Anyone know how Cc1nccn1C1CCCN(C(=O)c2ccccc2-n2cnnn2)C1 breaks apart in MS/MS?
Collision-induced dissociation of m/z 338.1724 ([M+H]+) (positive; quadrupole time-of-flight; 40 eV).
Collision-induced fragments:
	83.0613|11 <C4H7N2+>
	84.0820|38 <C5H10N+>
	117.0458|15 <C7H5N2+>
	145.0403|100 <C8H5N2O+>
	185.1105|2
	228.1132|3 <C13H14N3O+>
